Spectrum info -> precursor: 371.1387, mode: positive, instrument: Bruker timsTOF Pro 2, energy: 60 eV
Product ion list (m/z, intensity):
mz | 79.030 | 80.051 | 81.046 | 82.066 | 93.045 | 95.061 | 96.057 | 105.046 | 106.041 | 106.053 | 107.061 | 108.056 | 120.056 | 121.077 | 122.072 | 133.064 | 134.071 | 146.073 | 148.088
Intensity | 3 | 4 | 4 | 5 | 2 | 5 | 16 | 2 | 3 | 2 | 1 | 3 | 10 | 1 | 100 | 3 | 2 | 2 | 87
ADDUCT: [M+H]+
NEUTRAL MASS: 370.1309
FORMULA: C18H19ClN6O
SMILES: Clc1ccc(-c2noc(CCN3CCN(c4cccnn4)CC3)n2)cc1
NAME: 3-(4-{2-[3-(4-chlorophenyl)-1,2,4-oxadiazol-5-yl]ethyl}piperazin-1-yl)pyridazine
